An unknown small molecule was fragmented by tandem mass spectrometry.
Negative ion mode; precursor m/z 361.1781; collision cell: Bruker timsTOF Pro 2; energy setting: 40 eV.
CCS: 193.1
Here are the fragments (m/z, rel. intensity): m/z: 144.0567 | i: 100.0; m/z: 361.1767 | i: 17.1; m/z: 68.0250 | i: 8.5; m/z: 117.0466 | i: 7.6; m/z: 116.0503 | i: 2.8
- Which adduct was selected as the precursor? [M-H]-
- What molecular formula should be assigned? C20H22N6O
- Structural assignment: c1(N2CCN(C)CC2)ccccc1NC(=O)c1ccc(-n2cncn2)cc1
